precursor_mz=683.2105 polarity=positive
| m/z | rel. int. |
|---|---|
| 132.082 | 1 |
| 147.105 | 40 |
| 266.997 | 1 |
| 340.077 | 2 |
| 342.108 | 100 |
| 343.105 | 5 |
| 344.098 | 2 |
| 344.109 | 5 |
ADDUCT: [2M+H]+
FORMULA: C15H17F2N3O2S
PRECURSOR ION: C30H35F4N6O4S2+
FRAGMENTS: 342.108 C15H18F2N3O2S+
SMILES: O=S(=O)(c1cnn(CC(F)F)c1)N1CCCCc2ccccc21
INSTRUMENT: Bruker timsTOF Pro 2
COLLISION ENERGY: 40 eV
CCS: 248.7
